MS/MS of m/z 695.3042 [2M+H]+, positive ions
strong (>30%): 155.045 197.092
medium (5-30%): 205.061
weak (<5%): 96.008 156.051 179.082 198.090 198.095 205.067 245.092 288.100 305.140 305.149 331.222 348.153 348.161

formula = C17H21N3O5
fragments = 205.061 C10H9N2O3+; 197.092 C9H13N2O3+; 155.045 C6H7N2O3+
rdbe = 9
smiles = CC1=C(C(=O)OC(C)C)C(c2ccc(OCC(N)=O)cc2)NC(=O)N1
instrument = Bruker timsTOF Pro 2
collision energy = 40 eV
ccs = 257.8
